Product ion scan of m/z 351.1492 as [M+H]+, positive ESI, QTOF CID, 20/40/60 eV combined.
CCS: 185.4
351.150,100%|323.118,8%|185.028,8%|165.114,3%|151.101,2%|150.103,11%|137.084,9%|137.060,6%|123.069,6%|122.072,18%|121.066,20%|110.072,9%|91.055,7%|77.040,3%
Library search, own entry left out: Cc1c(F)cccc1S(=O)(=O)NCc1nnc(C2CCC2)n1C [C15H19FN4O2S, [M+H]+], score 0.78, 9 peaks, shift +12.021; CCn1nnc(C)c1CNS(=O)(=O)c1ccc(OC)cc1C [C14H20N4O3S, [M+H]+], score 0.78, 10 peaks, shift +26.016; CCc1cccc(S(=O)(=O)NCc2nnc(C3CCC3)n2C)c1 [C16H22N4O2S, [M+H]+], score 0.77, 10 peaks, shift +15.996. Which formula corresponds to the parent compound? C16H22N4O3S. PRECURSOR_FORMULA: C16H23N4O3S+. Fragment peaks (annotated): 150.103 C8H12N3+, 137.084 C6H9N4+, 122.072 C6H8N3+, 121.066 C8H9O+, 110.072 C5H8N3+. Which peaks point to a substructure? 77.040 = phenyl. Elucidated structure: COc1ccc(S(=O)(=O)NCc2nnc(C3CCC3)n2C)c(C)c1. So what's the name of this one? N-[(5-cyclobutyl-4-methyl-4H-1,2,4-triazol-3-yl)methyl]-4-methoxy-2-methylbenzene-1-sulfonamide.
